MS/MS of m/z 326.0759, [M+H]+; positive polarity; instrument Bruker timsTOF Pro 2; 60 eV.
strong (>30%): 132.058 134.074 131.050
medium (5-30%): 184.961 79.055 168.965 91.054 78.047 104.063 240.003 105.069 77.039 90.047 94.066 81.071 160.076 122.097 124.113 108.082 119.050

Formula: C15H20BrNO2
Smiles: OC1(CCN2CCOc3cc(Br)ccc3C2)CCC1
